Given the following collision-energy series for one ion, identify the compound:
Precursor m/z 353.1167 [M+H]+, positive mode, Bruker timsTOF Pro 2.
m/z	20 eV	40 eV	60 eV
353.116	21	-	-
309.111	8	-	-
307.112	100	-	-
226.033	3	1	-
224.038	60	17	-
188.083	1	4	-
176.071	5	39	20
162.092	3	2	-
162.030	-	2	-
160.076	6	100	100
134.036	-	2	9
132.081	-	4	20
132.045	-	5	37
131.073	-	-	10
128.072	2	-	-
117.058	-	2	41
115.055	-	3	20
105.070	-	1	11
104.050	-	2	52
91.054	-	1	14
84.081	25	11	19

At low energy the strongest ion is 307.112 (C15H19N2O3S+), but at high energy 160.076 (C10H10NO+) outgrows it.
FRAGMENTS: 307.112 C15H19N2O3S+; 224.038 C10H10NO3S+; 160.076 C10H10NO+; 132.081 C9H10N+; 132.045 C8H6NO+; 117.058 C8H7N+; 115.055 C9H7+; 104.050 C7H6N+
FORMULA: C16H20N2O5S
SMILES: N1(S(=O)(=O)c2ccc(N3CCCC3=O)cc2)C(C)CCC1C(=O)O
NAME: rac-(2R,5R)-5-methyl-1-[4-(2-oxopyrrolidin-1-yl)benzenesulfonyl]pyrrolidine-2-carboxylic acid
